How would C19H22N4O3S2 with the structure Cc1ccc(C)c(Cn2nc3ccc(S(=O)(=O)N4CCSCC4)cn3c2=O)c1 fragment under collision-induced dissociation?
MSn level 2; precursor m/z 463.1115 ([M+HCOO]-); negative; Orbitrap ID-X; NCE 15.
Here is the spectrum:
44.9977 100
96.9598 9 HO4S-
419.1223 9 C19H23N4O3S2-
